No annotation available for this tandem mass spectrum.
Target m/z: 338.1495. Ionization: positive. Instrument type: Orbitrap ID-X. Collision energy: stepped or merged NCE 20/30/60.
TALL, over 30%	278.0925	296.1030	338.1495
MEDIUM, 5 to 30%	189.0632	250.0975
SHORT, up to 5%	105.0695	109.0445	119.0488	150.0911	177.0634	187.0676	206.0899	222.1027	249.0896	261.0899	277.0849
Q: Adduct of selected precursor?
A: [M+H]+
Q: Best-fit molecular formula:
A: C19H19N3O3
Q: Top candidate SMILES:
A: Oc1ccc(Nc2c(C(=O)OC(C)C)cnc3nc(C)ccc23)cc1
Q: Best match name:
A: PROPAN-2-YL 4-[(4-HYDROXYPHENYL)AMINO]-7-METHYL-1,8-NAPHTHYRIDINE-3-CARBOXYLATE
